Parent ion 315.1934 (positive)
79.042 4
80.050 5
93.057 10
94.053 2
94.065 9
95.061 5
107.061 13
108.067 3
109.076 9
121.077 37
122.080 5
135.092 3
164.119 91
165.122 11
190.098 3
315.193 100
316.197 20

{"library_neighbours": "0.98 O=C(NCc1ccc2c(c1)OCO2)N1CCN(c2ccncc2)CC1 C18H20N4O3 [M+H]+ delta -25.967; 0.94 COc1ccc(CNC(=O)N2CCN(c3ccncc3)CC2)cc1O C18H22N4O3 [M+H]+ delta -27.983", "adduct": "[M+H]+", "formula": "C16H22N6O", "fragments": "164.119 C9H14N3+, 121.077 C7H9N2+, 109.076 C6H9N2+, 107.061 C6H7N2+, 95.061 C5H7N2+, 94.065 C6H8N+, 93.057 C6H7N+, 80.050 C5H6N+", "smiles": "Cn1cc(CCNC(=O)N2CCN(c3ccncc3)CC2)cn1", "instrument": "Bruker timsTOF Pro 2", "collision_energy": "20/40/60 eV combined", "ccs": "169.6"}
